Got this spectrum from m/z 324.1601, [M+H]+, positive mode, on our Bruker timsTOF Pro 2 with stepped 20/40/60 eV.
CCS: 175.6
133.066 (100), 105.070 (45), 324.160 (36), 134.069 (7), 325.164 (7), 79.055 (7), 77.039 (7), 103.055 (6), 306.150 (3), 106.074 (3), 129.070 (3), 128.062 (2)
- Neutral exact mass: 323.1521
- Formula: C20H21NO3
- What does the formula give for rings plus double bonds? 11
- List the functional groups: carboxylic acid, amide, benzene ring, pyrrolidine
- Identify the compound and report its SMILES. Cc1cccc(C(=O)N2CC(C(=O)O)C(c3ccccc3)C2)c1C
